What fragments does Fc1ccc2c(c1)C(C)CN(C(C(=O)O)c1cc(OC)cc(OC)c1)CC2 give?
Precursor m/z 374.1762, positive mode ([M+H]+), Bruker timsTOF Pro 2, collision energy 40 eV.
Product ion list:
109.045:4 123.061:7 124.053:16 135.045:4 135.061:6 137.077:8 139.076:90 149.076:8 151.079:20 163.040:38 163.092:11 165.108:4 167.071:18 178.103:9 180.119:39 195.066:100 298.161:12 328.172:8 330.187:5
